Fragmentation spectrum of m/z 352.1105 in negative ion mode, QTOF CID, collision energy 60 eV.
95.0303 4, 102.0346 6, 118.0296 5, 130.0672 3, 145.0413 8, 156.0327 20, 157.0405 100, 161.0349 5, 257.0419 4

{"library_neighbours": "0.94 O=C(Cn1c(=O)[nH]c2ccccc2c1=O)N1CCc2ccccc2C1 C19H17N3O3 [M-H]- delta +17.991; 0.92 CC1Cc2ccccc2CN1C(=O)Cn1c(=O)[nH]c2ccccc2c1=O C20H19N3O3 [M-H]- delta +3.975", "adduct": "[M-H]-", "candidate_formulas": "C19H16FN3O3 (+0.6 ppm), C12H24N3O5PS (+1.0 ppm), C12H16FN9OS (-1.4 ppm), C10H21FN7O2PS (-6.0 ppm), C15H20FN5S2 (+9.5 ppm); 82 CHNOPSFCl formulas within 10 ppm", "formula": "C19H16FN3O3", "fragments": "161.0349 C8H5N2O2-; 157.0405 C9H5N2O-; 156.0327 C9H4N2O-; 145.0413 C8H5N2O-; 102.0346 C7H4N-; 95.0303 C6H4F-", "rdbe": "13", "smiles": "c1(=O)[nH]c2ccccc2c(=O)n1CC(=O)N1CCc2cccc(F)c2C1"}
